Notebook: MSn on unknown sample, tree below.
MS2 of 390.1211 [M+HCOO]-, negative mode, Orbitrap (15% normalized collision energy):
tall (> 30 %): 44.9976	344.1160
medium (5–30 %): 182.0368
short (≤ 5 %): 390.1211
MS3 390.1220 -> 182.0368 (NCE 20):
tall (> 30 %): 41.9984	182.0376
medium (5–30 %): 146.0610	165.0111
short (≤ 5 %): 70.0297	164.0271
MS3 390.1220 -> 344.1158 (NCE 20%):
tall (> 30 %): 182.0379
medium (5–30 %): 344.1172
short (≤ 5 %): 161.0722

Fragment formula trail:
C19H21ClN3O4- -(CH2O2)-> C18H19ClN3O2-
1. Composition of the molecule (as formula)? C18H20ClN3O2
2. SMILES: Cn1nc2c(cc1=O)CC(NC(=O)CCc1cccc(Cl)c1)CC2
